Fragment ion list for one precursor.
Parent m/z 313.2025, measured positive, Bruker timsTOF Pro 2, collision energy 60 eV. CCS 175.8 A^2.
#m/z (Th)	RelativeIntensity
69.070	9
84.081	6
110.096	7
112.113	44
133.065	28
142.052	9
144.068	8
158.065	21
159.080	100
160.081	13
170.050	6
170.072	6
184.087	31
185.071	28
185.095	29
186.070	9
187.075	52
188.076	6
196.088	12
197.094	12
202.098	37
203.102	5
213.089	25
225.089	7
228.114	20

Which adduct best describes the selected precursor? [M+H]+
Anyone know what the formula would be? C18H24N4O
Molecule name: N-(1,2-dimethylpiperidin-4-yl)-4-(4-methoxyphenyl)pyrimidin-2-amine
Structure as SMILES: COc1ccc(-c2ccnc(NC3CCN(C)C(C)C3)n2)cc1
